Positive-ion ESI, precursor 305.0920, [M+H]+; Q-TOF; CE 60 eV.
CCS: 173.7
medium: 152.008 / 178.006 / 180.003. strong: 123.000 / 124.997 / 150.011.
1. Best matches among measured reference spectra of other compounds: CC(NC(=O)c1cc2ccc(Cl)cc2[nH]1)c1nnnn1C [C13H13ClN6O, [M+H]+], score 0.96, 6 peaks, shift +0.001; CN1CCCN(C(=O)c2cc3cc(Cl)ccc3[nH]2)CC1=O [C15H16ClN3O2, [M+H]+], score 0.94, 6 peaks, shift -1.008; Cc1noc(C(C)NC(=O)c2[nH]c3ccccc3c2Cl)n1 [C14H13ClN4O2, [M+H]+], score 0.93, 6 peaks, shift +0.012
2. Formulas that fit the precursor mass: C13H13ClN6O (+2.6 ppm), C8H18FN2O7P (+3.8 ppm), C8H15F3N4O3S (+10.0 ppm); 64 CHNOPSFCl formulas within 10 ppm
3. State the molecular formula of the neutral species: C13H13ClN6O
4. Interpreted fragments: 178.006 C9H5ClNO+, 150.011 C8H5ClN+
5. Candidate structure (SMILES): n1nnn(C)c1C(C)NC(=O)c1cc2cc(Cl)ccc2[nH]1
